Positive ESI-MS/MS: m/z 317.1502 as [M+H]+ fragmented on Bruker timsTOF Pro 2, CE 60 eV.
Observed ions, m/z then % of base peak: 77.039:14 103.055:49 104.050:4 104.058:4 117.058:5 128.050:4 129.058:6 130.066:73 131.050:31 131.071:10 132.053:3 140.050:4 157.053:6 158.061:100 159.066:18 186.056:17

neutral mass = 316.1423
precursor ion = C17H21N2O4+
fragments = 186.056 C11H8NO2+; 158.061 C10H8NO+; 157.053 C10H7NO+; 130.066 C9H8N+; 77.039 C6H5+
formula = C17H20N2O4
rdbe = 9
groups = ester; amide; methoxy; pyridine; furan
smiles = CCC(C)(NC(=O)c1ccc(-c2ccco2)nc1C)C(=O)OC
